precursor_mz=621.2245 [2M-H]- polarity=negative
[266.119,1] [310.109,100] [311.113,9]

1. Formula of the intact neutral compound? C15H18FNO5
2. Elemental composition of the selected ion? C30H35F2N2O10-
3. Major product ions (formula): 310.109 C15H17FNO5-
4. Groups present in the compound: carboxylic acid; amide; methoxy; benzene ring; aryl fluoride
5. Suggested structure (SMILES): COc1cc(C(=O)NC(C(=O)O)C2CCOCC2)ccc1F
6. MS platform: Bruker timsTOF Pro 2
7. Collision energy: 20 eV
8. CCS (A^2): 241.4
